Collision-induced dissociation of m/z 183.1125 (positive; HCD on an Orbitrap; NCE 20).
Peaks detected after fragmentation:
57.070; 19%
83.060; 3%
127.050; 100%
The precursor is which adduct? [M+H]+
Deduce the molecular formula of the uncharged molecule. C9H14N2O2
SMILES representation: Cc1c(C(=O)O)cnn1C(C)(C)C
